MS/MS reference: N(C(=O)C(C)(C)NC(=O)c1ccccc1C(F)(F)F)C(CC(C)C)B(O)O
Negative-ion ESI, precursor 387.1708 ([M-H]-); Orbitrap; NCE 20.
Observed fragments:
1) 41.019 2
2) 140.088 4
3) 180.120 6
4) 188.032 2
5) 369.159 100 <C17H21BF3N2O3->
